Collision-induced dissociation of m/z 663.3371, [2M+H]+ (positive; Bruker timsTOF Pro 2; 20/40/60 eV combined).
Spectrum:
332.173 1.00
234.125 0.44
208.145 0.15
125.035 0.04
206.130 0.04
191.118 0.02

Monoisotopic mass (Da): 331.1644
Identify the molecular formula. C16H21N5O3
Assign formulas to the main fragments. 332.173 C16H22N5O3+, 234.125 C12H16N3O2+, 208.145 C11H18N3O+
Which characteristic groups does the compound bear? amide; pyrrolidine; imidazole
Q: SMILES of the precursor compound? c1(C23CCCC2CN(C(=O)c2c[nH]c(=O)n2C)C3)nnc(CC)o1
